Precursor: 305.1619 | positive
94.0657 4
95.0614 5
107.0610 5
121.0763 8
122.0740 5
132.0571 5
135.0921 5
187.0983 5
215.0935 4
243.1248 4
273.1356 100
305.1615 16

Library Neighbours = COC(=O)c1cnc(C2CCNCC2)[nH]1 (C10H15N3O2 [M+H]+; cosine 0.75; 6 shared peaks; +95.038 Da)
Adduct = [M+H]+
Formula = C15H20N4O3
Fragments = 273.1356 C14H17N4O2+; 243.1248 C13H15N4O+; 215.0935 C11H11N4O+; 187.0983 C10H11N4+; 135.0921 C8H11N2+; 121.0763 C7H9N2+; 107.0610 C6H7N2+; 95.0614 C5H7N2+
Smiles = COCc1nocc1C(=O)N1CCC(c2c[nH]nc2C)CC1
Name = 1-[3-(methoxymethyl)-1,2-oxazole-4-carbonyl]-4-(3-methyl-1H-pyrazol-4-yl)piperidine
Instrument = Bruker timsTOF Pro 2
Collision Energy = stepped 20/40/60 eV
Ccs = 173.6
